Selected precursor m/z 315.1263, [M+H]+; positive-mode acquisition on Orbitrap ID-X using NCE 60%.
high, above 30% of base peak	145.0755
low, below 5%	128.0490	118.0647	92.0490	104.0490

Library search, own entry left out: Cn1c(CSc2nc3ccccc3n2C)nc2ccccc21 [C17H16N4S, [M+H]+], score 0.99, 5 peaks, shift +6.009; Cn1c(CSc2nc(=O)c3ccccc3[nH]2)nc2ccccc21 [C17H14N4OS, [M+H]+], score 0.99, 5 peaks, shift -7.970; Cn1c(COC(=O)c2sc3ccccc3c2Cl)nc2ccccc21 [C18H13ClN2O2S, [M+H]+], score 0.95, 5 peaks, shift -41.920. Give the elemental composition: C16H18N4OS. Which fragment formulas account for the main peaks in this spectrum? 145.0755 C9H9N2+. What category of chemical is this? Benzimidazoles. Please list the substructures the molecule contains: thioether; benzene ring; imidazole; pyrimidine. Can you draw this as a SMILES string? CCCc1cc(=O)nc(SCc2nc3ccccc3n2C)[nH]1.
